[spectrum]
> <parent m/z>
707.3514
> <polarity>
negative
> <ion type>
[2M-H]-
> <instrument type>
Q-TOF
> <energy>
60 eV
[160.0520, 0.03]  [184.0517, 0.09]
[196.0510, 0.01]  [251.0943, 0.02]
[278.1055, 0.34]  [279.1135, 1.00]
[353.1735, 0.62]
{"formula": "C18H22N6O2", "smiles": "CN1CCOC(CNc2nc3ccccc3c(=O)[nH]2)C1c1ccnn1C"}
